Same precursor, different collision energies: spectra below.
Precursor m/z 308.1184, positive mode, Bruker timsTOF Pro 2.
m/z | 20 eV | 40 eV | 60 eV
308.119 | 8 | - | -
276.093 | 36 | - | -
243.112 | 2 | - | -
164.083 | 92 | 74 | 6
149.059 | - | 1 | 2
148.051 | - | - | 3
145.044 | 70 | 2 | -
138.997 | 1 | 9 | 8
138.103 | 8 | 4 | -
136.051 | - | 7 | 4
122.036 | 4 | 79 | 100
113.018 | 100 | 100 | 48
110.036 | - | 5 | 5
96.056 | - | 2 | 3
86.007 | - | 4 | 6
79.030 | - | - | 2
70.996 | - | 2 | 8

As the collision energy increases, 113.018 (C4H5N2S+) gives way to 122.036 (C5H4N3O+) as the dominant ion.
Adduct	[M+H]+
Fragments	276.093 C12H14N5OS+; 164.083 C8H10N3O+; 145.044 C5H9N2OS+; 122.036 C5H4N3O+; 113.018 C4H5N2S+
Formula	C13H17N5O2S
Smiles	COCc1csc(NC(=O)Nc2cc(C3CC3C)n[nH]2)n1
Name	3-[4-(methoxymethyl)-1,3-thiazol-2-yl]-1-[3-(2-methylcyclopropyl)-1H-pyrazol-5-yl]urea
